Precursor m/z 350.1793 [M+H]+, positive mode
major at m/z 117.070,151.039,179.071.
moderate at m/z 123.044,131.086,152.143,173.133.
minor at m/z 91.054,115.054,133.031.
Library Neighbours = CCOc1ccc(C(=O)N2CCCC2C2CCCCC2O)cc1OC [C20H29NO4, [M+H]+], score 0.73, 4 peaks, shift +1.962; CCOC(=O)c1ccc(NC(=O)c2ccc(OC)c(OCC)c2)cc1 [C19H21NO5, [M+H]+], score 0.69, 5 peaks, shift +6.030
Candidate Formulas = C19H27NO3S (+2.5 ppm), C10H24N9O3P (-5.6 ppm), C12H24FN7O2S (+6.9 ppm), C11H26ClF2N5O3 (+8.0 ppm), C16H29ClFN3S (-9.9 ppm); 39 CHNOPSFCl formulas within 10 ppm
Formula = C19H27NO3S
Precursor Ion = C19H28NO3S+
Smiles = CC(C)(C)c1ccc(C2(C(=O)NCC3CCS(=O)(=O)C3)CC2)cc1
Name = 1-(4-tert-butylphenyl)-N-[(1,1-dioxo-1lambda6-thiolan-3-yl)methyl]cyclopropane-1-carboxamide
Instrument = Bruker timsTOF Pro 2
Collision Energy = 40 eV
Ccs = 191.5
